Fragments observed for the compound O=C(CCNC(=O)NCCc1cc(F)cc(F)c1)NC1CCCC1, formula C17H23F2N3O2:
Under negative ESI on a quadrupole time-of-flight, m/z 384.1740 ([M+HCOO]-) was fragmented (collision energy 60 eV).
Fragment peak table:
126.092 (100, C7H12NO-), 155.119 (26, C8H15N2O-), 138.092 (25, C8H12NO-), 127.037 (5, C7H5F2-)
